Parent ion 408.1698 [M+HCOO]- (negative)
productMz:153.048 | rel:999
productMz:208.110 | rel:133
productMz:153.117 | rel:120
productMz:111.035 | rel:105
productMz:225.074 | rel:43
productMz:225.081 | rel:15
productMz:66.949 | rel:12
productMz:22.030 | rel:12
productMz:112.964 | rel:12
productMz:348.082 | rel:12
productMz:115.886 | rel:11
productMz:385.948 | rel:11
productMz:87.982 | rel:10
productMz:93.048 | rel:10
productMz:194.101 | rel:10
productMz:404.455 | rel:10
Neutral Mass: 363.1714
Formula: C19H26ClN3O2
Fragments: 208.110 C10H14N3O2-; 153.048 C9H10Cl-
Smiles: Cc1noc(C)c1CC(C)NC(=O)NCC(C)(C)c1cccc(Cl)c1
Instrument: Bruker timsTOF Pro 2
Collision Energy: 40 eV
Ccs: 199.7
